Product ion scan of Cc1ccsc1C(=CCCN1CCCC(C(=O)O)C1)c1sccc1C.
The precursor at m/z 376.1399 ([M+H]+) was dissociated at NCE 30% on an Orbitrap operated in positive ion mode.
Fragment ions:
Peak m/z  rel_int   label
=============================
111.026   35
142.086   12        C7H12NO2+
149.042   65        C9H9S+
151.058   8         C9H11S+
168.102   12
247.061   100       C14H15S2+
278.121   28        C15H20NO2S+
376.140   7         C20H26NO2S2+
